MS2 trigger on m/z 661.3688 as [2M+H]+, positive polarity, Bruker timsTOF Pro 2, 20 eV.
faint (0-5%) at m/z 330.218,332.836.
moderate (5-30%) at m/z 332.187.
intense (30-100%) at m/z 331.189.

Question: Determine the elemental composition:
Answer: C16H22N6O2
